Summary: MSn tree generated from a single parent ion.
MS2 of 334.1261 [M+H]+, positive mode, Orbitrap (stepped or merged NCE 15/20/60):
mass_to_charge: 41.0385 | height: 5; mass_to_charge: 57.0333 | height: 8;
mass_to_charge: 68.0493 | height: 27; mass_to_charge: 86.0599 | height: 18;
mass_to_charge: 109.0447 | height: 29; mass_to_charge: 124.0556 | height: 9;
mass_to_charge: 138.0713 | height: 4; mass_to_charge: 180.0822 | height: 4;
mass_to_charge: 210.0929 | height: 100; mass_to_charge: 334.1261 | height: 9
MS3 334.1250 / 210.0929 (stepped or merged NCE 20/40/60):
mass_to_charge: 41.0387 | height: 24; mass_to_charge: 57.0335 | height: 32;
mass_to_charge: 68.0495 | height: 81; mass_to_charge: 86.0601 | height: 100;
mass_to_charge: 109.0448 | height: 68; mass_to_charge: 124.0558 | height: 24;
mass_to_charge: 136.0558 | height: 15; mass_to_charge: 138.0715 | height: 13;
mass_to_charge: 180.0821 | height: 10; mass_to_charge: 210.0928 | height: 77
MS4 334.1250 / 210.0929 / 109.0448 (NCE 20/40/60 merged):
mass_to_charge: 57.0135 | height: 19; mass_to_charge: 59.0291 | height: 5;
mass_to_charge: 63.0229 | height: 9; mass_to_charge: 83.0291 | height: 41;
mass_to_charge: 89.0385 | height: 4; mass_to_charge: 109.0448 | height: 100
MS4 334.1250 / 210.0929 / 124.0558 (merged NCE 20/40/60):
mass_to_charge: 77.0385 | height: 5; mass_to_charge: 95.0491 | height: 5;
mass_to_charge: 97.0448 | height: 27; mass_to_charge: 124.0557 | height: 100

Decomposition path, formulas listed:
C18H18F2NO3+, minus C7H5FO gives C11H13FNO2+, minus C4H7NO2 gives C7H6F+
C18H18F2NO3+, minus C7H5FO gives C11H13FNO2+, minus C4H6O2 gives C7H7FN+
Empirical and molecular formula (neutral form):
C18H17F2NO3
Structure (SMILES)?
OCC12COC(c3ccc(F)cc3)N1C(c1ccc(F)cc1)OC2
